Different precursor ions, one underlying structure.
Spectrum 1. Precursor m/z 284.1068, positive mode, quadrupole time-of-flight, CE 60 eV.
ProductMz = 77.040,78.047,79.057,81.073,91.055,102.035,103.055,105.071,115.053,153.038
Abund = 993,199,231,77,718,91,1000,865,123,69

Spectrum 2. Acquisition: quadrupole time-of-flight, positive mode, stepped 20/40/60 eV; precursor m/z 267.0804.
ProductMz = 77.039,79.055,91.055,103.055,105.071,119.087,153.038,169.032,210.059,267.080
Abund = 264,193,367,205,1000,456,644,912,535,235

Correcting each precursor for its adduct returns 266.0730 from 284.1068 as [M+NH4]+, 266.0731 from 267.0804 as [M+H]+.
MolecularFormula: C12H14N2O3S. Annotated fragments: from the [M+NH4]+ precursor, 153.038 C8H9OS+, 105.071 C8H9+, 103.055 C8H7+, 91.055 C7H7+, 77.040 C6H5+. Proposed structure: Cc1ccc(S(=O)(=O)Cc2nonc2C)cc1C.
